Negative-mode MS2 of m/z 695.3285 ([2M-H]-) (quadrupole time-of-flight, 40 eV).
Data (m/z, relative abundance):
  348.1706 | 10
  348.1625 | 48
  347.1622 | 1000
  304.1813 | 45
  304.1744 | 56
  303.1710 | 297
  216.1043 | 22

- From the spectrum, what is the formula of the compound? C18H24N2O5
- Compound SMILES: CC(C)CC(NC(=O)c1ccc(C(=O)O)cc1)C(=O)N1CCOCC1
